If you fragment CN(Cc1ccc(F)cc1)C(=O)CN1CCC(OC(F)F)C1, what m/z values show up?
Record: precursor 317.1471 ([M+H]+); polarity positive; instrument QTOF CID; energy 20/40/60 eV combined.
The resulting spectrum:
150.0732 100
102.0720 40
317.1479 27
249.1405 20
109.0455 17
82.0661 13
